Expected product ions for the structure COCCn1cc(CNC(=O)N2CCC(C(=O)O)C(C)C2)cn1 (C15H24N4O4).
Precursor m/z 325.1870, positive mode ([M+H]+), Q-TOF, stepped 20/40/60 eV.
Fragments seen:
* 127.0876[100] C6H11N2O+
* 139.0873[25] C7H11N2O+
* 170.0817[16] C8H12NO3+
* 95.0611[12] C5H7N2+
* 182.0932[9] C8H12N3O2+
* 150.0669[6] C7H8N3O+
* 81.0452[5] C4H5N2+
* 124.0763[5] C7H10NO+
